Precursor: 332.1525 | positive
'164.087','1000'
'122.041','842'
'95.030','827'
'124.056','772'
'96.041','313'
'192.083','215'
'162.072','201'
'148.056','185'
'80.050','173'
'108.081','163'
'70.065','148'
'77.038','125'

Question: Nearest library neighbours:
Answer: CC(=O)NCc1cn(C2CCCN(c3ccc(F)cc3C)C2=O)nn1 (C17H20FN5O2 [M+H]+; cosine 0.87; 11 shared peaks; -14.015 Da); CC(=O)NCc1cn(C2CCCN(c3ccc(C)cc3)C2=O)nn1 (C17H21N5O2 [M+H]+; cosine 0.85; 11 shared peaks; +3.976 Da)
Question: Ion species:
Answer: [M+H]+
Question: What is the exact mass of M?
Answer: 331.1445
Question: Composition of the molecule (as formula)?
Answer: C16H18FN5O2
Question: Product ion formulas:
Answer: 164.087 C10H11FN+; 122.041 C7H5FN+; 95.030 C6H4F+
Question: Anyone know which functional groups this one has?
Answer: amide; lactam; benzene ring; aryl fluoride
Question: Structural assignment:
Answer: CC(=O)NCc1cn(C2CCCN(c3cccc(F)c3)C2=O)nn1
Question: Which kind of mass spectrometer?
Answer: Bruker timsTOF Pro 2
Question: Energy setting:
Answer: 60 eV
Question: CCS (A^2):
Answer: 181.1
